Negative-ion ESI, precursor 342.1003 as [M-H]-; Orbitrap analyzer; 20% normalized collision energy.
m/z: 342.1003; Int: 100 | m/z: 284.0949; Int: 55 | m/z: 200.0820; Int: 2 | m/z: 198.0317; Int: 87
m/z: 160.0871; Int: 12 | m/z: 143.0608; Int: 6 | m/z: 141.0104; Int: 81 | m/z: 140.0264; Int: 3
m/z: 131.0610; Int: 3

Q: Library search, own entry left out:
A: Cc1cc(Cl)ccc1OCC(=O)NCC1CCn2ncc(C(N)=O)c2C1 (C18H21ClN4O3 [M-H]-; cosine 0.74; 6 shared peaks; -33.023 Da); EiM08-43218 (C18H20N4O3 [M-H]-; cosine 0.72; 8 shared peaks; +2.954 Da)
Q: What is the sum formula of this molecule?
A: C18H18ClN3O2
Q: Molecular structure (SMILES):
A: Cc1cc(Cl)ccc1OCC(=O)NCCc1nc2ccccc2[nH]1
Q: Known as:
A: N-[2-(1H-benzimidazol-2-yl)ethyl]-2-(4-chloro-2-methylphenoxy)acetamide
